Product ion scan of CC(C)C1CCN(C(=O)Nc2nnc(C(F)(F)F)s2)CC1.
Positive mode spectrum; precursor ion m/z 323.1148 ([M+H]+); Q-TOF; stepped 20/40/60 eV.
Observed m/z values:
strong: 154.123 [C9H16NO+]
medium: 69.070 [C5H9+] 98.097 [C6H12N+] 112.076 [C6H10NO+] 112.113 [C7H14N+] 128.144 [C8H18N+] 195.979 [C4HF3N3OS+] 323.115 [C12H18F3N4OS+]
weak: 83.086 [C6H11+] 85.970 109.102 [C8H13+] 126.128 [C8H16N+] 175.973 [C4F2N3OS+]
